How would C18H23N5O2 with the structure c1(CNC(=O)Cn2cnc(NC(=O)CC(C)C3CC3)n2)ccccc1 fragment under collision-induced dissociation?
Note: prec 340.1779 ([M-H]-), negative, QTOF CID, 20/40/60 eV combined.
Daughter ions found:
68.026:8 83.037:21 97.053:48 104.051:7 126.093:41 132.045:6 151.088:61 193.109:21 207.125:6 230.105:3 340.178:100
Collision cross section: 190.5
